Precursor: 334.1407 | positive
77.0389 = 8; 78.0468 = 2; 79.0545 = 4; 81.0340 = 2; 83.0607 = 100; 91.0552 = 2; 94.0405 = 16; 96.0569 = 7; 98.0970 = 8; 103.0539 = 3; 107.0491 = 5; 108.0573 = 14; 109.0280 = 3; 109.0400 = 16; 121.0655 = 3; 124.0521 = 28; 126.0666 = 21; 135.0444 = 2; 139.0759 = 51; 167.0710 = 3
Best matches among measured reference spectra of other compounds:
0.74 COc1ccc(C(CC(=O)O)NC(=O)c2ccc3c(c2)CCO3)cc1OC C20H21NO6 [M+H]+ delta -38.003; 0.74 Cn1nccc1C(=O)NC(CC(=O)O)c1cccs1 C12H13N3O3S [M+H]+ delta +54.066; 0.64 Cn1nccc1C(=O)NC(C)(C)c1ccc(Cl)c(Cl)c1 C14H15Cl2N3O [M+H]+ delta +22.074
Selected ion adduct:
[M+H]+
Anyone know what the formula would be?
C16H19N3O5
Write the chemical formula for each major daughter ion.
139.0759 C8H11O2+, 126.0666 C5H8N3O+, 124.0521 C5H6N3O+, 109.0400 C5H5N2O+, 83.0607 C4H7N2+
Loss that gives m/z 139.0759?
C8H9N3O3
Proposed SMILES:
COc1ccc(C(CC(=O)O)NC(=O)c2ccnn2C)cc1OC
Which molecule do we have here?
3-(3,4-dimethoxyphenyl)-3-[(1-methyl-1H-pyrazol-5-yl)formamido]propanoic acid
Which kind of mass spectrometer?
Bruker timsTOF Pro 2
Collision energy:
60 eV
Collision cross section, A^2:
186.7
